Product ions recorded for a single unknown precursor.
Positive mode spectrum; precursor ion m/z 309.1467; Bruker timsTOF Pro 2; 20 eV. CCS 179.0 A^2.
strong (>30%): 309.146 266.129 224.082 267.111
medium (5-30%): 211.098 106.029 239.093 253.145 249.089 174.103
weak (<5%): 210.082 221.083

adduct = [M+H]+
formula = C16H16N6O
smiles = CC(C)n1nnnc1-c1ccccc1NC(=O)c1ccncc1
